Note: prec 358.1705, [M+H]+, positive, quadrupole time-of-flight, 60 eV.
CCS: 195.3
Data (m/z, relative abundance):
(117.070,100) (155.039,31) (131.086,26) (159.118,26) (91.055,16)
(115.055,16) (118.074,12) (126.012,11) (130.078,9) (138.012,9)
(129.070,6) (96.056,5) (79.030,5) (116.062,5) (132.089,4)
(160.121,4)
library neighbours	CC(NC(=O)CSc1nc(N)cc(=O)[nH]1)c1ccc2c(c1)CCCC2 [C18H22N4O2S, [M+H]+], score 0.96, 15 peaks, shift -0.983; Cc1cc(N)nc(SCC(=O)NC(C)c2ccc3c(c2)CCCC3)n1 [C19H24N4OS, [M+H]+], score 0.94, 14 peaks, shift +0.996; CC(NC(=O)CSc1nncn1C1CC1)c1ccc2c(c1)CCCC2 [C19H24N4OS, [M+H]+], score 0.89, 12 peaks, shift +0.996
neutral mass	357.1623
candidate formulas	C18H23N5OS (+2.5 ppm), C16H25FN3O3P (+4.1 ppm), C15H21F2N5O3 (+5.5 ppm); 51 CHNOPSFCl formulas within 10 ppm
formula	C18H23N5OS
groups	amide; thioether; benzene ring; pyrimidine
name	2-[(4,6-diaminopyrimidin-2-yl)sulfanyl]-N-[1-(5,6,7,8-tetrahydronaphthalen-2-yl)ethyl]acetamide
smiles	c1(SCC(=O)NC(C)c2ccc3c(c2)CCCC3)nc(N)cc(N)n1
